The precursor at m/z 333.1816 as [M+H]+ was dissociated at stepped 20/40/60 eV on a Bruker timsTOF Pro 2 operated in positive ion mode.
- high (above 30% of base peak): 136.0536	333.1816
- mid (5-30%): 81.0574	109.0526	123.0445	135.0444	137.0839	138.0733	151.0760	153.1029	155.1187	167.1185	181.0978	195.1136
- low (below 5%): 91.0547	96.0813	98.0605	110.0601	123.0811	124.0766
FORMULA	C18H24N2O4
PRECURSOR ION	C18H25N2O4+
FRAGMENTS	167.1185 C9H15N2O+; 155.1187 C8H15N2O+; 153.1029 C8H13N2O+; 151.0760 C9H11O2+; 137.0839 C8H11NO+; 136.0536 C8H8O2+; 123.0445 C7H7O2+; 109.0526 C6H7NO+
SMILES	COc1cc(C)ccc1OCC(=O)N1CCCC2C(=O)N(C)CC21
